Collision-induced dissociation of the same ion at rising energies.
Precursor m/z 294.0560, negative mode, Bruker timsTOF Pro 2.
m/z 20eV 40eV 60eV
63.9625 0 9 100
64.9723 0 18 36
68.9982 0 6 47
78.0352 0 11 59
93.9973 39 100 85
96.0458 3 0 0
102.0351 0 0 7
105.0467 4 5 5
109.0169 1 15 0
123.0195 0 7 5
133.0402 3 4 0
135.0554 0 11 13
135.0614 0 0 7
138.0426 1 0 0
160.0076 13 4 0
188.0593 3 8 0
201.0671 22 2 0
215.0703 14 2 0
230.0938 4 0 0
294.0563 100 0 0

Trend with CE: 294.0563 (C12H12N3O4S-) dominant early, 63.9625 (O2S-) dominant late.
Adduct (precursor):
[M-H]-
Dominant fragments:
201.0671 C11H9N2O2-, 160.0076 C5H6NO3S-, 135.0554 C7H7N2O-, 109.0169 C5H3NO2-, 93.9973 CH4NO2S-, 78.0352 C5H4N-, 63.9625 O2S-
MolecularFormula:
C12H13N3O4S
Connectivity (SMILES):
CNS(=O)(=O)c1cc(C(=O)NCc2cccnc2)co1
Molecule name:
5-(methylsulfamoyl)-N-[(pyridin-3-yl)methyl]furan-3-carboxamide
